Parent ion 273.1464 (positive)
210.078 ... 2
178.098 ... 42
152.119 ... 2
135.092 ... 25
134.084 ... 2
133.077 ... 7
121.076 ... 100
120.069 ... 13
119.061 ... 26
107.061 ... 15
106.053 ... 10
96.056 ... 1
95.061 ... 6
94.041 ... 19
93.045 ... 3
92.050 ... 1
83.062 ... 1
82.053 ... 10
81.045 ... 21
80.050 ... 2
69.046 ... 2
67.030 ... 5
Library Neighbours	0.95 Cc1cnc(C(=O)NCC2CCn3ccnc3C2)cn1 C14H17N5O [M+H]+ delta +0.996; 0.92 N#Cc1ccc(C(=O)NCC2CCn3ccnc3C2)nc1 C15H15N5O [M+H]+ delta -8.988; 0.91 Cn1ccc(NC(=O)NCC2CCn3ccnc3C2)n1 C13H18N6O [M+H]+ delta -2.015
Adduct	[M+H]+
Candidate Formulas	C15H19F3O (+1.2 ppm), C13H16N6O (+2.1 ppm), C7H18F2N6O3 (-6.3 ppm), C8H16F4N6 (+6.9 ppm), C10H22F2N2O2S (+7.8 ppm); 18 CHNOPSFCl formulas within 10 ppm
Formula	C13H16N6O
Fragments	178.098 C9H12N3O+; 135.092 C8H11N2+; 121.076 C7H9N2+; 119.061 C7H7N2+; 81.045 C4H5N2+
Smiles	O=C(NCC1CCn2ccnc2C1)c1nccnc1N
Instrument	Bruker timsTOF Pro 2
Collision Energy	60 eV
Ccs	161.5
